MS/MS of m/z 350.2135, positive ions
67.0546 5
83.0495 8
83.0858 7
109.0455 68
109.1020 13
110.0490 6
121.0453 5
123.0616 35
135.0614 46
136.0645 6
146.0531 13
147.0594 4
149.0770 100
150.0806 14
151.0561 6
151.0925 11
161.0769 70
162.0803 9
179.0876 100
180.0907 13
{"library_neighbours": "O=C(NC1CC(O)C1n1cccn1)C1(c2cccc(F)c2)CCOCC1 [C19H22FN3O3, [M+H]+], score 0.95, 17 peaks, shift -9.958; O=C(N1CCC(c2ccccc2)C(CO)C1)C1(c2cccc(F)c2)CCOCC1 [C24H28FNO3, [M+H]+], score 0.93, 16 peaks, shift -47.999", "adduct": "[M+H]+", "formula": "C20H28FNO3", "fragments": "179.0876 C11H12FO+, 161.0769 C11H10F+, 149.0770 C10H10F+, 146.0531 C10H7F+, 135.0614 C9H8F+, 123.0616 C8H8F+, 109.1020 C8H13+, 109.0455 C7H6F+", "smiles": "CC(C)C1OCCC1CNC(=O)C1(c2cccc(F)c2)CCOCC1", "instrument": "Bruker timsTOF Pro 2", "collision_energy": "40 eV", "ccs": "175.4"}
